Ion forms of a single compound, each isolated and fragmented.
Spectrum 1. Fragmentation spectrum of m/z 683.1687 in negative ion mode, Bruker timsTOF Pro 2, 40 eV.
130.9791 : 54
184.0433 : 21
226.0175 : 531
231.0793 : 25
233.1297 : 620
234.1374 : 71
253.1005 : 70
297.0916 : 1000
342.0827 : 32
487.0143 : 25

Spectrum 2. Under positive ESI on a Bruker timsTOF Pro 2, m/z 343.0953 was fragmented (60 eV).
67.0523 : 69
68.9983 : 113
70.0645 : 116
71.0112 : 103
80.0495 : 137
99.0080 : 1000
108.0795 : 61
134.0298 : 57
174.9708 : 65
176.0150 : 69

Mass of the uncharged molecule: 342.0880 from 683.1687 as [2M-H]-, 342.0880 from 343.0953 as [M+H]+.
1. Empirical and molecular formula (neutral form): C14H18N2O6S
2. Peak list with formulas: from the [2M-H]- precursor, 297.0916 C13H17N2O4S-, 253.1005 C12H17N2O2S-, 226.0175 C9H8NO4S-, 130.9791 C4H3O3S-
3. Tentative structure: C1CCC(C(=O)N2CCCC2)N1S(=O)(=O)c1ccc(C(=O)O)o1
4. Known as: 5-{[2-(pyrrolidine-1-carbonyl)pyrrolidin-1-yl]sulfonyl}furan-2-carboxylic acid
